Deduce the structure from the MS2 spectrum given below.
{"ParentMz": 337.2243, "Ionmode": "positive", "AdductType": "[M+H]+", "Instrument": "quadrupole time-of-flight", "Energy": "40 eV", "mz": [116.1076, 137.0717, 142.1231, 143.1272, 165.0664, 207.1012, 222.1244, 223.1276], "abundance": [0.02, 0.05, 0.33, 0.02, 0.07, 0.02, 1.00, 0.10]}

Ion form [M+H]+; neutral M computed as 337.2243 - 1.0073 = 336.2170.
With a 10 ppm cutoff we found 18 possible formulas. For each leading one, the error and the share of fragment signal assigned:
C10H28N10OS +0.6 ppm, 91%
C14H29FN4O4 -0.8 ppm, 88%
C17H28N4O3 +2.6 ppm, 94%
C12H29ClN8O +5.2 ppm, 91%
C10H25FN10O2 +7.2 ppm, 90%
Selected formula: C17H28N4O3 (error +2.6 ppm, RDBE 6).
Explaining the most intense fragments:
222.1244 C11H16N3O2+, loss of C6H13NO
165.0664 C8H9N2O2+, loss of C9H20N2O
142.1231 C8H16NO+, loss of C9H13N3O2
137.0717 C7H9N2O+, loss of C10H20N2O2
Substructures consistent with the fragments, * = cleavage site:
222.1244 *CCN(C)C(=O)Nc1ccc(OC)nc1C
165.0664 *C(=O)Nc1ccc(OC)nc1C
142.1231 *CCN1CC(C)OC(C)C1
137.0717 *Nc1ccc(OC)nc1C
We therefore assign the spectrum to COc1ccc(NC(=O)N(C)CCN2CC(C)OC(C)C2)c(C)n1, a compound of formula C17H28N4O3.
